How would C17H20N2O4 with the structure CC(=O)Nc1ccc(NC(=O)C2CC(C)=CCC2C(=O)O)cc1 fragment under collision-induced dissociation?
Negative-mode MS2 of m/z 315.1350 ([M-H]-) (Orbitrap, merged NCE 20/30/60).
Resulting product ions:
mass <- c(41.9980, 106.0419, 106.0530, 121.0652, 133.0400, 147.0444, 149.0712, 165.0549, 175.0504, 269.1286, 271.1443, 297.1237, 315.1343)
height <- c(4, 6, 28, 14, 6, 5, 100, 100, 11, 4, 32, 10, 80)
ann <- c("CNO-", "C7H6O-", "C6H6N2-", "C8H9O-", "C7H5N2O-", "C9H7O2-", "C8H9N2O-", "C9H9O3-", "C9H7N2O2-", "C16H17N2O2-", "C16H19N2O2-", "C17H17N2O3-", "C17H19N2O4-")
